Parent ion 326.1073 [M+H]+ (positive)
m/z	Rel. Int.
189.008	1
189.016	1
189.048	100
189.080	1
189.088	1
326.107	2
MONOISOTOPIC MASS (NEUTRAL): 325.0997. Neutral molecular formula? C16H15N5OS. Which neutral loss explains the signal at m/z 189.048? C6H7N3O. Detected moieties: amide; pyridine; thiazole. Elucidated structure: Cc1cnc(C(=O)NCCc2nc(-c3ccccn3)cs2)cn1. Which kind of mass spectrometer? Orbitrap ID-X. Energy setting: NCE 30%.
